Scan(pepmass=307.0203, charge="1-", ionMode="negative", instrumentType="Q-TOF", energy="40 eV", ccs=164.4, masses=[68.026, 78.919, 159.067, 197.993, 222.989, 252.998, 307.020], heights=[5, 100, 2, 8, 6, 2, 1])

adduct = [M-H]-
neutral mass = 308.0273
diagnostic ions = 78.919 = bromide
formula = C12H13BrN4O
groups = amide, benzene ring, aryl bromide
smiles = Cc1cc(NC(=O)Cn2ccnn2)cc(C)c1Br
